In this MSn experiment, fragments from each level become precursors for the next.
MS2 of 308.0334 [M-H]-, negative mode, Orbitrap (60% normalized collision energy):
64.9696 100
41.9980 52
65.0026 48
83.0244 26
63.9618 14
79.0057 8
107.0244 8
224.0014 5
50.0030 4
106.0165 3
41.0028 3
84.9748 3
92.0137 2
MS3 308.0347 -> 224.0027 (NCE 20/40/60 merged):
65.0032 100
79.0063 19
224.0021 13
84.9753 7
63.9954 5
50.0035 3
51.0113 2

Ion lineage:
C12H10N3O5S- -(C3H4N2O)-> C9H6NO4S-
FORMULA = C12H11N3O5S
NAME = N-[(FURAN-2-YL)METHYL]-5-(5-METHYL-1,3,4-OXADIAZOL-2-YL)FURAN-2-SULFONAMIDE
SMILES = Cc1nnc(-c2ccc(S(=O)(=O)NCc3ccco3)o2)o1
